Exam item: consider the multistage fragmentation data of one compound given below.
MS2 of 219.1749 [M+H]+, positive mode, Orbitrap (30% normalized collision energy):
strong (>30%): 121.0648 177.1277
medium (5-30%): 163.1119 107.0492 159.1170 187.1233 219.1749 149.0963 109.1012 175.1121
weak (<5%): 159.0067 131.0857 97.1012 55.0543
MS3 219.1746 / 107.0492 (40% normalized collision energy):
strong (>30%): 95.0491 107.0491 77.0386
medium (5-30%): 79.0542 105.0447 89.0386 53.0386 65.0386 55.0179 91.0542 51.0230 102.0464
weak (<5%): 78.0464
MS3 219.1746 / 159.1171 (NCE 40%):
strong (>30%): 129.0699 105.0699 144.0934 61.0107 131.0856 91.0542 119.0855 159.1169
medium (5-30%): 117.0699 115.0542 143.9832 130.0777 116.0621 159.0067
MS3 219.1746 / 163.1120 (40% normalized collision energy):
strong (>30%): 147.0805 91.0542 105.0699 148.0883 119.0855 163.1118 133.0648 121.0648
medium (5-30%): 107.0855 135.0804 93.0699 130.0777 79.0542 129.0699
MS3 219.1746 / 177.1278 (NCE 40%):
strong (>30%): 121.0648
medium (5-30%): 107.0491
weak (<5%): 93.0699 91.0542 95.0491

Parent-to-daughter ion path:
C15H23O+, minus C8H16 gives C7H7O+
C15H23O+, minus C3H8O gives C12H15+
C15H23O+, minus C4H8 gives C11H15O+
C15H23O+, minus C3H6 gives C12H17O+
Q: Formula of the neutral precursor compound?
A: C15H22O
Q: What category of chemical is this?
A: Lipids and lipid-like molecules > Prenol lipids > Sesquiterpenoids
Q: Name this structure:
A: Aristolone
Q: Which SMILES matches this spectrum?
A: CC1CCCC2=CC(=O)C3C(C3(C)C)C21C
